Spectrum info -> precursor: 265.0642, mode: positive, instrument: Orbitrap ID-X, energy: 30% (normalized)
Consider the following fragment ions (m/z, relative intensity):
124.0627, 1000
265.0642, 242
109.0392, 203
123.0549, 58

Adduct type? [M+H]+
Determine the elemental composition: C12H12N2O3S
Exercise: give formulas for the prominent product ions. 124.0627 C6H8N2O+; 123.0549 C6H7N2O+; 109.0392 C5H5N2O+
Elucidated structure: O=S(=O)(Nc1ccc(OC)nc1)c1ccccc1
Compound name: N-(6-methoxy-3-pyridinyl)benzenesulfonamide
